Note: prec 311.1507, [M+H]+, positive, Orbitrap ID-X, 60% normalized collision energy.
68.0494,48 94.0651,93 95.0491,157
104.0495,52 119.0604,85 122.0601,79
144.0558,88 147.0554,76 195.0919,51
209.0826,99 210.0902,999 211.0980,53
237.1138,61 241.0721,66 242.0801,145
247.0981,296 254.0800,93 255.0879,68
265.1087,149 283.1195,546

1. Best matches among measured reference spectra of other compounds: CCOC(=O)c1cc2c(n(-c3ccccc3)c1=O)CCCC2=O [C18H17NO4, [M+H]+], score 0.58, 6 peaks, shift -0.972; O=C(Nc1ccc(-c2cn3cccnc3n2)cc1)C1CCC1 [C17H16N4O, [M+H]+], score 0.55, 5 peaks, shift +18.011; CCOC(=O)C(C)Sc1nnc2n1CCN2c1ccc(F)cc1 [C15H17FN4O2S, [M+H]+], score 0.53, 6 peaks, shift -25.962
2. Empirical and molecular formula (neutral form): C17H18N4O2
3. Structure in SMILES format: CCCc1c(C(=O)OCC)cnc2nc(-c3ccccc3)nn12
